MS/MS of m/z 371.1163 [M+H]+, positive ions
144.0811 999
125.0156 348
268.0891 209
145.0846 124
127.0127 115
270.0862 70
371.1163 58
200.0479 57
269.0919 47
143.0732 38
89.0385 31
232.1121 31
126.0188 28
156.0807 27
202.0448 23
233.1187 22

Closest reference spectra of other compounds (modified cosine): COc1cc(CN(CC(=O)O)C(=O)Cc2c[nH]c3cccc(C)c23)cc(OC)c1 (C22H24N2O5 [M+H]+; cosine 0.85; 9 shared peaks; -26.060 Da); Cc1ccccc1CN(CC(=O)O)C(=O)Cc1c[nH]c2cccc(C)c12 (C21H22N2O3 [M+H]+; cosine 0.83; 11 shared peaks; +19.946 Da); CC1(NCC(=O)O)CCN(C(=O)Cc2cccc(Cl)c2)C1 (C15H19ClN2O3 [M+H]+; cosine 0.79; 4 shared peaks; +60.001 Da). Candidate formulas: C13H18F4N4O2S (+1.0 ppm), C20H19ClN2O3 (+1.6 ppm), C11H23N4O6PS (+3.9 ppm); 126 CHNOPSFCl formulas within 10 ppm. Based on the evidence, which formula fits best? C20H19ClN2O3. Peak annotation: 200.0479 C9H11ClNO2+; 144.0811 C10H10N+; 143.0732 C10H9N+; 125.0156 C7H6Cl+; 89.0385 C7H5+. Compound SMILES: Cc1cccc2[nH]cc(CC(=O)N(CC(=O)O)Cc3ccc(Cl)cc3)c12. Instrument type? Bruker timsTOF Pro 2. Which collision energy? stepped 20/40/60 eV. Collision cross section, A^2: 188.8.
